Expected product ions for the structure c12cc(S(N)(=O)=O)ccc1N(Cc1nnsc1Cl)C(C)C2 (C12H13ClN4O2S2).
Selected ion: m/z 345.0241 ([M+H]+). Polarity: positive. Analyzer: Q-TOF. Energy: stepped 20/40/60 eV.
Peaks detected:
68.980 (15), 78.941 (19), 104.957 (100), 117.058 (97), 132.081 (46), 147.092 (12), 148.076 (39), 180.048 (14), 196.043 (50), 197.039 (41), 202.069 (21), 212.062 (65), 213.069 (44), 225.070 (26), 237.038 (40), 345.025 (16)
CCS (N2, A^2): 178.6
